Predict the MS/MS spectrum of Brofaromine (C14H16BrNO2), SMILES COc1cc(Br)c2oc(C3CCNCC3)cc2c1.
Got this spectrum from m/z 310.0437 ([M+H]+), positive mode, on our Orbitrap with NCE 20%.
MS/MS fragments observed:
5–30 %: 82.065 [C5H8N+], 84.081 [C5H10N+], 96.081, 214.970. > 30 %: 310.044 [C14H17BrNO2+].
